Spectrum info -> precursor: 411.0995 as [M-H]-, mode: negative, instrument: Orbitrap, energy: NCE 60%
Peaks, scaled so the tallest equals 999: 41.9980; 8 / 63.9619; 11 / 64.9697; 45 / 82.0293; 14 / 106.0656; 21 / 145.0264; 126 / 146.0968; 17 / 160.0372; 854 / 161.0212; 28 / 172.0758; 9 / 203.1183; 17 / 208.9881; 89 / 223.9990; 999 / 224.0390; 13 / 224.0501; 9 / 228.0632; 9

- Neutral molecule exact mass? 412.1068
- What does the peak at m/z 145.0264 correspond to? C7H4F3-
- Formula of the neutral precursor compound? C19H19F3N2O3S
- Notes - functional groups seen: lactam; sulfonamide; benzene ring; trifluoromethyl
- What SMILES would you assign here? Cc1ccc(N2CC(CNS(=O)(=O)c3cccc(C(F)(F)F)c3)CC2=O)cc1
